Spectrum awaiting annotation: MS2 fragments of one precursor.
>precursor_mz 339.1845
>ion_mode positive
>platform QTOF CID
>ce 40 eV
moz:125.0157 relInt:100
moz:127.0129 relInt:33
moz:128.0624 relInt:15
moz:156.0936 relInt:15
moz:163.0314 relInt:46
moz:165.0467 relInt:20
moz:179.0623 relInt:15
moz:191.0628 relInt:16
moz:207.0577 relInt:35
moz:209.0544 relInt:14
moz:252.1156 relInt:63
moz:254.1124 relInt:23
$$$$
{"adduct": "[M+H]+", "formula": "C18H27ClN2O2", "name": "2-({[4-(3-chlorophenyl)oxan-4-yl]methyl}amino)-N-propylpropanamide", "smiles": "O1CCC(CNC(C)C(=O)NCCC)(c2cccc(Cl)c2)CC1"}
